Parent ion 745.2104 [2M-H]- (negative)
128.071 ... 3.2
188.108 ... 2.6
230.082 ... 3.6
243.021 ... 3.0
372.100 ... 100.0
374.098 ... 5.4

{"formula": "C20H20ClNO4", "fragments": "372.100 C20H19ClNO4-; 230.082 C13H12NO3-; 128.071 C6H10NO2-", "groups": "carboxylic acid, amide, benzene ring, piperidine, aryl chloride", "smiles": "O=C(O)C1CCN(C(=O)c2ccccc2OCc2ccc(Cl)cc2)CC1", "instrument": "Bruker timsTOF Pro 2", "collision_energy": "stepped 20/40/60 eV", "ccs": "266.0"}
